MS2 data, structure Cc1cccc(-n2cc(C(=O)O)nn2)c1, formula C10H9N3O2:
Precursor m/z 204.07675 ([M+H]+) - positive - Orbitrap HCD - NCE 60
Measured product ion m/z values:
| m/z | rel. int. | ion |
|---|---|---|
| 103.05400 | 100 |  |
| 95.04894 | 79 |  |
| 91.05399 | 69 | C7H7+ |
| 130.06499 | 54 |  |
| 117.05714 | 47 |  |
| 65.03834 | 26 |  |
| 77.03835 | 24 | C6H5+ |
| 105.04452 | 18 |  |
| 109.06459 | 18 |  |
| 93.05709 | 17 |  |
| 90.04620 | 16 | C7H6+ |
| 118.06493 | 11 |  |
| 68.99684 | 9 |  |
| 102.04621 | 8 |  |
| 104.04926 | 7 |  |
| 128.04930 | 6 |  |
| 53.03841 | 6 |  |
| 89.03836 | 5 | C7H5+ |
| 79.05398 | 5 | C6H7+ |
| 119.06017 | 4 |  |
